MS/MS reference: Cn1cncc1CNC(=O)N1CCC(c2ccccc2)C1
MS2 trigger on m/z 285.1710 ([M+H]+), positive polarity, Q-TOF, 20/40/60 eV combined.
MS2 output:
285.1716 | 53.2%; 148.1128 | 4.8%; 138.0667 | 100.0%; 96.0684 | 10.8%; 95.0607 | 18.1%; 83.0611 | 8.2%
Ion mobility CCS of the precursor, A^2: 175.6
